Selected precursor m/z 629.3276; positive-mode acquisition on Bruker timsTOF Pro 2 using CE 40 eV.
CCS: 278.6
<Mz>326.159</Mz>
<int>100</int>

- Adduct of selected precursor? [2M+Na]+
- What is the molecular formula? C15H21N5O2
- Fragment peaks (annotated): 326.159 C15H21N5NaO2+
- Double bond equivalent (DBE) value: 8
